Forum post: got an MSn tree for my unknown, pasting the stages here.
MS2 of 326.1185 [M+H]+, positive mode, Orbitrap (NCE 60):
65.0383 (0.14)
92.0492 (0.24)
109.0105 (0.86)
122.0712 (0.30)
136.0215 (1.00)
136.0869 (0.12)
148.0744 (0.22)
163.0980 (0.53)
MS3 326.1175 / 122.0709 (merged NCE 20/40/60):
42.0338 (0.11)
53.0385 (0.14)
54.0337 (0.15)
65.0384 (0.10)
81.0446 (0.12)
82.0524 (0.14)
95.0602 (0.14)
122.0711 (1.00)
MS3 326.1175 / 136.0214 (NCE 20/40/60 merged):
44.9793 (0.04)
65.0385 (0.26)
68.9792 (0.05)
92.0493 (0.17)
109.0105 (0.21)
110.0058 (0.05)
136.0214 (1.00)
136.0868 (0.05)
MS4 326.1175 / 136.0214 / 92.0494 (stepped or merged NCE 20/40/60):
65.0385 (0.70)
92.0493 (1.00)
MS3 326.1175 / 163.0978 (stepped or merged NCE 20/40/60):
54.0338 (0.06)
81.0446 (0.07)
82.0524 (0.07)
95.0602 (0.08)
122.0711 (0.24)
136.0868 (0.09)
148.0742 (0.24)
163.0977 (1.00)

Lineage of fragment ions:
C15H16N7S+, minus C7H5N3S gives C8H11N4+
Which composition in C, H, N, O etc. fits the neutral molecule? C15H15N7S. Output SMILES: Cc1cc(NCc2cn(-c3cccs3)nn2)n2nc(C)cc2n1.
